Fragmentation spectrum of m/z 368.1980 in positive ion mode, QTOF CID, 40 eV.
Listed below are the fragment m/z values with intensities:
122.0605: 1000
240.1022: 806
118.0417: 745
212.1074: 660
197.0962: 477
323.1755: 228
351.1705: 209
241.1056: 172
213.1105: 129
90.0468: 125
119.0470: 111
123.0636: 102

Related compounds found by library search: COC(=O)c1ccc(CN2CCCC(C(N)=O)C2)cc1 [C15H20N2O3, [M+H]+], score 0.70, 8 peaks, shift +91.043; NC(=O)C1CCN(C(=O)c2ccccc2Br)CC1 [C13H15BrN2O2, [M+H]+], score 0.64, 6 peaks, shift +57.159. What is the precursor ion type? [M+H]+. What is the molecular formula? C21H25N3O3. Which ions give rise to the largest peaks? 351.1705 C21H23N2O3+; 323.1755 C20H23N2O2+; 240.1022 C15H14NO2+; 212.1074 C14H14NO+; 122.0605 C7H8NO+. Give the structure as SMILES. COc1ccc(NC(=O)c2ccc(CN3CCCC(C(N)=O)C3)cc2)cc1. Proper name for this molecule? 1-({4-[(4-methoxyphenyl)carbamoyl]phenyl}methyl)piperidine-3-carboxamide.
